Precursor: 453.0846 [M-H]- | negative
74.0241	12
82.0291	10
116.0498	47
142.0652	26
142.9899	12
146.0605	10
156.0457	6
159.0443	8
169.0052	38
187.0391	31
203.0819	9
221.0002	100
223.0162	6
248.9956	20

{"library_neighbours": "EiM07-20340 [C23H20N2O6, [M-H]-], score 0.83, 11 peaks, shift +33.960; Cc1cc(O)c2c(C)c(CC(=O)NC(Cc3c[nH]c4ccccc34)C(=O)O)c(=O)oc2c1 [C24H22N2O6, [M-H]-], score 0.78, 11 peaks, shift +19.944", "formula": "C23H19ClN2O6", "fragments": "248.9956 C12H6ClO4-; 221.0002 C11H6ClO3-; 187.0391 C11H7O3-; 142.0652 C10H8N-; 116.0498 C8H6N-", "diagnostic_ions": "74.0241 = glycinate", "class": "Organic acids and derivatives / Carboxylic acids and derivatives", "smiles": "Cc1c(CC(=O)NC(Cc2c[nH]c3ccccc23)C(=O)O)c(=O)oc2cc(O)c(Cl)cc12", "instrument": "Orbitrap ID-X", "collision_energy": "NCE 60"}
